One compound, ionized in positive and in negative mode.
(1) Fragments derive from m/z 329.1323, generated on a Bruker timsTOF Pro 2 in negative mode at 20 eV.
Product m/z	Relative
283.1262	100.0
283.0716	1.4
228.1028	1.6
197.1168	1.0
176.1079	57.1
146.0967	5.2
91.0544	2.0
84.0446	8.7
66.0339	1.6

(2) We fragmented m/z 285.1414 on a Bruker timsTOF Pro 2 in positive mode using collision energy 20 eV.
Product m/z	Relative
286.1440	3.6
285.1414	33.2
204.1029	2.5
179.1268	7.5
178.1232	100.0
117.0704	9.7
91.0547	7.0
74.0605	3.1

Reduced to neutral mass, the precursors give 284.1341 from 329.1323 as [M+HCOO]-, 284.1341 from 285.1414 as [M+H]+.
Q: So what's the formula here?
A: C14H18F2N2O2
Q: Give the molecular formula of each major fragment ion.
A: from the [M+H]+ precursor, 91.0547 C7H7+, 74.0605 C3H8NO+
Q: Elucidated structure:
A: O=C(NCC(F)F)N1CCOC(Cc2ccccc2)C1
